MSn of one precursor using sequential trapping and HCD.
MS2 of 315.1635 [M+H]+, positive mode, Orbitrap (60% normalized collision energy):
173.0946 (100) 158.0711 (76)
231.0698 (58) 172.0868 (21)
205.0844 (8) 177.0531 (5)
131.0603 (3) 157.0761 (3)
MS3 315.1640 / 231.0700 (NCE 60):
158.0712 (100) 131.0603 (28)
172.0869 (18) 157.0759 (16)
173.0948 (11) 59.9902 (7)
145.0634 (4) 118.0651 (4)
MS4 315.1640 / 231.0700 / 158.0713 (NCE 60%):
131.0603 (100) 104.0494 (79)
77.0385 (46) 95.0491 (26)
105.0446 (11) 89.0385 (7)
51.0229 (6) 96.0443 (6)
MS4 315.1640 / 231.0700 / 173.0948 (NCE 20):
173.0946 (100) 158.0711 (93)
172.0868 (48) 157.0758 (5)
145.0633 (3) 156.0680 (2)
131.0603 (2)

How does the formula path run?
C17H23N4S+, minus C6H12 gives C11H11N4S+
Formula: C17H22N4S
Smiles: CCc1ccc2[nH]c3nc(SCCCCCC)nnc3c2c1
